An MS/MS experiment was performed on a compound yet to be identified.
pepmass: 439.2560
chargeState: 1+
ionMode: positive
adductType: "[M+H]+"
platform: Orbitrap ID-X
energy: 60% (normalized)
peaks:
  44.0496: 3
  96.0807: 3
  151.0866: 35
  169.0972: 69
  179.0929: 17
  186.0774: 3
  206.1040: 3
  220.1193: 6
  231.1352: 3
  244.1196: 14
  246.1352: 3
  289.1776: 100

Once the [M+H]+ adduct is accounted for, M = 439.2560 - 1.0073 = 438.2487 Da.
Formula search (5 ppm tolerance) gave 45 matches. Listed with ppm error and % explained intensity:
C22H30N8O2 -1.0 ppm, 100%
C24H33F3N2O2 -1.6 ppm, 90%
C21H34N4O6 +2.0 ppm, 95%
C19H31FN8O3 -3.6 ppm, 100%
Tie-break: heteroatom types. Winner C22H30N8O2 (-1.0 ppm, RDBE 12); runner-up C19H31FN8O3 needs more element kinds.
Annotated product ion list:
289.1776 C14H21N6O+, loss of C8H10N2O
244.1196 C12H14N5O+, loss of C10H17N3O
231.1352 C11H15N6+, loss of C11H16N2O2
220.1193 C10H14N5O+, loss of C12H17N3O
206.1040 C9H12N5O+, loss of C13H19N3O
186.0774 C9H8N5+, loss of C13H23N3O2
179.0929 C8H11N4O+, loss of C14H20N4O
151.0866 C8H11N2O+, loss of C14H20N6O
44.0496 C2H6N+, loss of C20H25N7O2
Conclusion: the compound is COCCn1cnc2c(N3CC4CN(C(=O)c5cc(C(C)(C)C)[nH]n5)CC4C3)ncnc21, formula C22H30N8O2.
Similar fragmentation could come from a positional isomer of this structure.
